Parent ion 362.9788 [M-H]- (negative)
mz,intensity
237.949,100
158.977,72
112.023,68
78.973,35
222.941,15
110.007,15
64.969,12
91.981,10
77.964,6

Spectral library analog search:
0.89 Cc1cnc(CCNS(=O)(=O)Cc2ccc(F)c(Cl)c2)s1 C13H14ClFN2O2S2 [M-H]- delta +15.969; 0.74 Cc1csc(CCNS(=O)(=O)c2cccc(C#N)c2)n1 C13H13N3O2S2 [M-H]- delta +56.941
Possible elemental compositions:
C13H14Cl2N2O2S2 (-3.6 ppm), C13H10F2O6S2 (-7.2 ppm), C13H8ClF3N2O3S (-9.8 ppm); 169 CHNOPSFCl formulas within 10 ppm
What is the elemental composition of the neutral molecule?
C13H14Cl2N2O2S2
So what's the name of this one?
1-(3,5-dichlorophenyl)-N-[2-(5-methyl-1,3-thiazol-2-yl)ethyl]methanesulfonamide
Tentative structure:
c1(CS(=O)(=O)NCCc2ncc(C)s2)cc(Cl)cc(Cl)c1
MS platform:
Bruker timsTOF Pro 2
CE:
40 eV
CCS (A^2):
190.0
